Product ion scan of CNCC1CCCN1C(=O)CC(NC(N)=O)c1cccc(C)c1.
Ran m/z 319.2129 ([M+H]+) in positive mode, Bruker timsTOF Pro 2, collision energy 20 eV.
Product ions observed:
- HIGH (above 30% of base peak): 157.134, 228.139, 259.181, 276.208, 302.187, 319.213
- MID (5-30%): 115.124, 126.092, 139.124, 141.103, 258.197, 271.145
Ion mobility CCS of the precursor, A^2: 180.1
